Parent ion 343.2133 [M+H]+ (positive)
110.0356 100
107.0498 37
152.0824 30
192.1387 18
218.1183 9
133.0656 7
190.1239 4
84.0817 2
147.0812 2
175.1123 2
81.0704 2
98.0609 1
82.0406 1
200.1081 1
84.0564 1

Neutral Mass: 342.2056
Formula: C19H26N4O2
Diagnostic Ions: 107.0498 = hydroxybenzyl, 84.0817 = tetrahydropyridinium (piperidine type)
Smiles: CC(C)n1cc(NC(=O)N2CCCCC2Cc2ccc(O)cc2)cn1
Name: 2-[(4-hydroxyphenyl)methyl]-N-[1-(propan-2-yl)-1H-pyrazol-4-yl]piperidine-1-carboxamide
Instrument: Bruker timsTOF Pro 2
Collision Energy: 40 eV
Ccs: 183.0
